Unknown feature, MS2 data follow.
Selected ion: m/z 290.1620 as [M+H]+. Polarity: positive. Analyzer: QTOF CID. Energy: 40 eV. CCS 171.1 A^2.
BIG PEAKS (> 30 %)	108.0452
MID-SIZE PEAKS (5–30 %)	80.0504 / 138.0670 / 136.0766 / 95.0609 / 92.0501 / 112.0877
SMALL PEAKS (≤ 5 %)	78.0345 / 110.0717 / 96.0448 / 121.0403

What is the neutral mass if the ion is [M+H]+? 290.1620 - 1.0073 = 289.1547 Da.
Of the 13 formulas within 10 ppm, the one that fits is C14H19N5O2 (+2.9 ppm, RDBE 8).
Explained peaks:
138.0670 C6H8N3O+, loss of C8H12N2O
136.0766 C8H10NO+, loss of C6H10N4O
108.0452 C6H6NO+, loss of C8H14N4O
95.0609 C5H7N2+, loss of C9H13N3O2
80.0504 C5H6N+, loss of C9H14N4O2
Identification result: 3-(3,5-dimethyl-1H-pyrazol-4-yl)-1-[(2-ethoxypyridin-3-yl)methyl]urea (C14H19N5O2) with SMILES CCOc1ncccc1CNC(=O)Nc1c(C)n[nH]c1C.
